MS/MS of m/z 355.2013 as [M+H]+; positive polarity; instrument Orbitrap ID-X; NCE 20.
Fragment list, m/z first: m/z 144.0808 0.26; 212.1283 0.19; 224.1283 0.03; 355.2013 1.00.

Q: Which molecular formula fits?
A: C21H26N2O3
Q: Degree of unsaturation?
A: 10
Q: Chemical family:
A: Yohimbine alkaloids
Q: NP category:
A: Alkaloids > Tryptophan alkaloids > Yohimbine-like alkaloids
Q: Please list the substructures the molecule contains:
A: ester; alcohol; methoxy; tertiary amine; benzene ring; indole; piperidine
Q: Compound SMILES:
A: COC(=O)C1C(O)CCC2CN3CCc4c([nH]c5ccccc45)C3CC21
